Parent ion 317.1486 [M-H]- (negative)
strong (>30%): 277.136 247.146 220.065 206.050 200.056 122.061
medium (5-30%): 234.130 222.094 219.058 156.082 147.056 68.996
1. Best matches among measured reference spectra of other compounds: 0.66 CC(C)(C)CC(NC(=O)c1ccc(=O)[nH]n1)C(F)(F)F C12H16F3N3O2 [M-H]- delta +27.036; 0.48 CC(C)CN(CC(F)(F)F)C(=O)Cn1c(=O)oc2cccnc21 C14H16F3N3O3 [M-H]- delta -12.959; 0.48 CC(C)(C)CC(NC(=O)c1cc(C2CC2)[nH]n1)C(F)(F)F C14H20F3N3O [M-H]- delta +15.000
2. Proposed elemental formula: C15H21F3N2O2
3. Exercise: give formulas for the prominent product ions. 277.136 C15H18FN2O2-; 247.146 C14H19N2O2-; 206.050 C10H7FN2O2-
4. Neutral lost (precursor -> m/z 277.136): F2H2
5. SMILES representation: CCc1cc(C(=O)NC(CC(C)(C)C)C(F)(F)F)cc(=O)[nH]1
6. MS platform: Bruker timsTOF Pro 2
7. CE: 40 eV
8. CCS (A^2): 176.5
